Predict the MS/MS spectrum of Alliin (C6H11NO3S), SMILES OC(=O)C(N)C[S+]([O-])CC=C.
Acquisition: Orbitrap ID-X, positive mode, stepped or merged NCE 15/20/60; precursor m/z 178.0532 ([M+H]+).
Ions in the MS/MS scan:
ABUNDANT, > 30 %: m/z 42.0338 [C2H4N+],88.0392 [C3H6NO2+]
LESS ABUNDANT, 5–30 %: m/z 74.0235 [C2H4NO2+],75.0314 [C2H5NO2+],120.0114 [C3H6NO2S+],137.0142 [C3H7NO3S+]
LOW ABUNDANCE, ≤ 5 %: m/z 57.0208 [C2H3NO+],74.0058 [C2H4NS+]
